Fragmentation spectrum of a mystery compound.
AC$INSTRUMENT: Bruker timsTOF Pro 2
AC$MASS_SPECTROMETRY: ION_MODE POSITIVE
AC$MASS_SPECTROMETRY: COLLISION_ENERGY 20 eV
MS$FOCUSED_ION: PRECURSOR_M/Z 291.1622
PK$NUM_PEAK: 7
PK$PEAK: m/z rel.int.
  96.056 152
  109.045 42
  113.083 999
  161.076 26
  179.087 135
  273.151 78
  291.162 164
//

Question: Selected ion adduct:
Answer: [M+H]+
Question: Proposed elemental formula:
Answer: C15H19FN4O
Question: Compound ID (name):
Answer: 4-(3-fluorophenyl)-3-methyl-N-[(5-methyl-1H-1,2,4-triazol-3-yl)methyl]butanamide
Question: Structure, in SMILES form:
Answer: CC(CC(=O)NCc1n[nH]c(C)n1)Cc1cccc(F)c1
